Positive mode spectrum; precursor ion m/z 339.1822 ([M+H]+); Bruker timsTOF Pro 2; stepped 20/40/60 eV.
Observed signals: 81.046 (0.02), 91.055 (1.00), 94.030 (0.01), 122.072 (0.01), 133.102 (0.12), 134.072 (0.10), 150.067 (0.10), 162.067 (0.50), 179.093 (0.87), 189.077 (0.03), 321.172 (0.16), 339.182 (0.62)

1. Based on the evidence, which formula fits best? C19H22N4O2
2. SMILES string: c1(-c2ccco2)nnc(CCNC(=O)C(CCC)c2ccccc2)[nH]1
